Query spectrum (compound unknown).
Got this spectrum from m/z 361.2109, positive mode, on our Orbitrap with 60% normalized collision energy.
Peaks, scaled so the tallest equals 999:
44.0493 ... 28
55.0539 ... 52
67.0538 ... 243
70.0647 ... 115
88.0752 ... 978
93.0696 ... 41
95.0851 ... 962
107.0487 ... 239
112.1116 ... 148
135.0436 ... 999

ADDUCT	[M+H]+
NEUTRAL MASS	360.2049
PRECURSOR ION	C20H29N2O4+
FORMULA	C20H28N2O4
RDBE	8
SMILES	O=C(NCC1(N2CCOCC2)CCCCC1)C1COc2ccccc2O1
